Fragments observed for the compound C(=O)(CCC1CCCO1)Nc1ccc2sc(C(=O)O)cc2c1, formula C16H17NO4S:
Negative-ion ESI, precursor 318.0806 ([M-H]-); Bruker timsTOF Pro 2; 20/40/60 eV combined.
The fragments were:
> 30 %: [274.090]
5–30 %: [147.014 148.022]
Ion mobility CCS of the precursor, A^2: 262.5
